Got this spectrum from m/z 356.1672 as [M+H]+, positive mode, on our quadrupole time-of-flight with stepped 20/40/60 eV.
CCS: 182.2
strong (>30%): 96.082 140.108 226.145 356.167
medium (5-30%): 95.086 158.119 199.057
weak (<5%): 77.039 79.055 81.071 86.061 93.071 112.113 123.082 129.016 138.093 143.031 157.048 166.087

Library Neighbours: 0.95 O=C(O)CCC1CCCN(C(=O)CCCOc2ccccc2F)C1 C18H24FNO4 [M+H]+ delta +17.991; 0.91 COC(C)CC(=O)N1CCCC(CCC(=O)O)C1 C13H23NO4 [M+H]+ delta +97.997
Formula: C18H23F2NO4
Fragments: 199.057 C10H9F2O2+, 158.119 C8H16NO2+, 140.108 C8H14NO+, 96.082 C6H10N+, 95.086 C7H11+
Smiles: O=C(O)CCC1CCCN(C(=O)CCCOc2ccc(F)cc2F)C1
